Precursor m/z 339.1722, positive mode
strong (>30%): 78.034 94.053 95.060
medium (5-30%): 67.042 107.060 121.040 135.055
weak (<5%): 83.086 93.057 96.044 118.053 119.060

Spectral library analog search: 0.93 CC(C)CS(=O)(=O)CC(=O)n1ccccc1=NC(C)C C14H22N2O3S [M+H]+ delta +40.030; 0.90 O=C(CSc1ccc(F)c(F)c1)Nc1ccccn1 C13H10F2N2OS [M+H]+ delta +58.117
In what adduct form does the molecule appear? [M+H]+
State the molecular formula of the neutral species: C17H26N2O3S
What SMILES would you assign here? N(=c1ccccn1C(=O)CS(=O)(=O)CC(C)C)C1CCCCC1
Instrument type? Bruker timsTOF Pro 2
Collision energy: 60 eV
Collision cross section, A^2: 180.7
